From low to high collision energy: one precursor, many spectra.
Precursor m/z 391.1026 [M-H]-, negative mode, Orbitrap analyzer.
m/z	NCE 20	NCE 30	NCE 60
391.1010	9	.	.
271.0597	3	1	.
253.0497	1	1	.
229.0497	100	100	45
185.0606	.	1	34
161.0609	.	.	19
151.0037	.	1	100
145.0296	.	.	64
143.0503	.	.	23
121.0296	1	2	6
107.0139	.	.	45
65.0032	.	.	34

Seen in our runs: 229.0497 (C13H9O4-) tops the low-energy scan, 151.0037 (C7H3O4-) tops the high-energy scan.
1. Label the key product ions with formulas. 229.0497 C13H9O4-; 185.0606 C12H9O2-; 151.0037 C7H3O4-; 107.0139 C6H3O2-; 65.0032 C4HO-
2. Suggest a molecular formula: C19H20O9
3. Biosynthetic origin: Polyketides / Phloroglucinols / Acyl phloroglucinols
4. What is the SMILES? O=C(c1ccccc1)c1c(O)cc(O)cc1OC1OC(CO)C(O)C(O)C1O
5. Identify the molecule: garcimangosone D
6. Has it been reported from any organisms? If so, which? Asemeia floribunda, Hypericum thasium and others
